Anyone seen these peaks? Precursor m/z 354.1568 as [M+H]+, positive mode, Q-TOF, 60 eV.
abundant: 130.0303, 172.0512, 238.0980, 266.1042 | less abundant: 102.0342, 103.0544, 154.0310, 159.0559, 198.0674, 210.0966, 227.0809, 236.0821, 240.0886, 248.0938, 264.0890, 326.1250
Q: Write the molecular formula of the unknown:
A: C18H19N5O3
Q: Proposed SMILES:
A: CCn1nc(-c2nnc3n2CC(C(=O)OC)CC3)c2ccccc2c1=O
